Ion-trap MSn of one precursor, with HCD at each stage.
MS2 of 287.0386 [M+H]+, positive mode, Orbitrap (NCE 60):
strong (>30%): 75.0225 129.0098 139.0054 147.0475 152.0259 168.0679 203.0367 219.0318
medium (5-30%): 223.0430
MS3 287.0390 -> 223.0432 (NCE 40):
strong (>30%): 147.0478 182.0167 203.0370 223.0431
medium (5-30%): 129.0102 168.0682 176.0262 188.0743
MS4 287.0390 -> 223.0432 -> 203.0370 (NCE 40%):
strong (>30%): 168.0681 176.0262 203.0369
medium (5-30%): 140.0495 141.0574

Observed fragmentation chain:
C12H10ClF2N2O2+ -(CHFO2)-> C11H9ClFN2+ -(FH)-> C11H8ClN2+
1. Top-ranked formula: C12H9ClF2N2O2
2. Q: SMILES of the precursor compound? Cc1nn(-c2cccc(Cl)c2)c(C(F)F)c1C(=O)O
